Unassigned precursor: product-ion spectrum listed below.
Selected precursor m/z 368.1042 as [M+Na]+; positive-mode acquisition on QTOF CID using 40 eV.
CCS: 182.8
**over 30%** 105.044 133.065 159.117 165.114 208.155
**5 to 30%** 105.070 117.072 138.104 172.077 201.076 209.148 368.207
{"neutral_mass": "345.1147", "fragments": "159.117 C12H15+; 133.065 C9H9O+; 105.070 C8H9+", "formula": "C17H19N3O3S", "rdbe": "10", "smiles": "O=S(=O)(c1cnn(C)c1)N1CCCC2(C=Cc3ccccc3O2)C1", "name": "1'-[(1-methyl-1H-pyrazol-4-yl)sulfonyl]spiro[chromene-2,3'-piperidine]"}
